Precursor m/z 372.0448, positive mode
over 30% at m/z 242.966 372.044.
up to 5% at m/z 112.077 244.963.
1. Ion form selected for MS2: [M+H]+
2. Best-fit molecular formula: C15H18BrNO5
3. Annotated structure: COc1cc(C(=O)N2CCC(C(=O)O)CC2)cc(OC)c1Br
4. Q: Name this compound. 1-(4-bromo-3,5-dimethoxybenzoyl)piperidine-4-carboxylic acid
5. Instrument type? Bruker timsTOF Pro 2
6. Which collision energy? 20 eV
7. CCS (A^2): 180.5
